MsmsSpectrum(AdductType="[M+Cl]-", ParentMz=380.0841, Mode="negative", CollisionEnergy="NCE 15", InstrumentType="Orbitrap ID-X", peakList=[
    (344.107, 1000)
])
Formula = C17H19N3O3S
Fragments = 344.107 C17H18N3O3S-
Smiles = O=C(Nc1cccnc1)c1cccc(S(=O)(=O)N2CCCCC2)c1
Name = 3-(piperidin-1-ylsulfonyl)-N-(pyridin-3-yl)benzamide
